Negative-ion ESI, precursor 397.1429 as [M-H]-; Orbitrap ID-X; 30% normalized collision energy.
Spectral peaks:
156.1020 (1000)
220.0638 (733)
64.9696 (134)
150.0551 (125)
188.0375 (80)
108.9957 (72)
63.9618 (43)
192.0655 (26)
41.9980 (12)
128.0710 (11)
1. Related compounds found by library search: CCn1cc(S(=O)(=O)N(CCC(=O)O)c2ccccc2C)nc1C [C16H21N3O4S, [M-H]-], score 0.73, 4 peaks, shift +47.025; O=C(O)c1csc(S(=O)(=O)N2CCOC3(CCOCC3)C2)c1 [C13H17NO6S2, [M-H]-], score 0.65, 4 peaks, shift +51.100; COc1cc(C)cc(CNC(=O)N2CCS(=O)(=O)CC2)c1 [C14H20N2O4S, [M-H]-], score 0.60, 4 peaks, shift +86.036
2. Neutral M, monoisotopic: 398.1512
3. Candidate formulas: C11H20F6N6O3 (+0.2 ppm), C18H26N2O6S (-2.5 ppm), C26H22O4 (-4.1 ppm); 70 CHNOPSFCl formulas within 5 ppm
4. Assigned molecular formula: C18H26N2O6S
5. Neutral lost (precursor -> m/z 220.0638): C10H11NO2
6. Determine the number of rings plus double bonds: 7
7. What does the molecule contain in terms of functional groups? ester, amide, methoxy, sulfonamide, benzene ring, piperidine
8. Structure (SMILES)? CCOC(=O)C1CCN(S(=O)(=O)CCNC(=O)c2ccc(OC)cc2)CC1
